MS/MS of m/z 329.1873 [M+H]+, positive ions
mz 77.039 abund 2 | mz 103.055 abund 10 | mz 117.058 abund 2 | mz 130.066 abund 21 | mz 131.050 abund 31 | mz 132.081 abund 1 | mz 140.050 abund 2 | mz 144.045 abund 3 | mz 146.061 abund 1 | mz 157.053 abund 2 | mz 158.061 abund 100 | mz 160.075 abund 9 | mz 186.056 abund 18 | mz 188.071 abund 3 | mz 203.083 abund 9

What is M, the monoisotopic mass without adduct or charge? 328.1787
Which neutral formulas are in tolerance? C16H25FN2O4 (+0.6 ppm), C12H24N8OS (+2.0 ppm), C11H26ClFN6O2 (+3.2 ppm), C19H24N2O3 (+4.1 ppm), C14H24F4N2O2 (+8.0 ppm); 37 CHNOPSFCl formulas within 10 ppm
Elemental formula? C19H24N2O3
Fragment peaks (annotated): 186.056 C11H8NO2+; 158.061 C10H8NO+; 130.066 C9H8N+
What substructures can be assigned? amide, phenol, alcohol, benzene ring, pyridine
Predicted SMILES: CC(C)(CO)C(NC(=O)c1cc2cc(O)ccc2nc1C)C1CC1
Instrument: Bruker timsTOF Pro 2
Energy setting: 60 eV
Collision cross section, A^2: 184.8
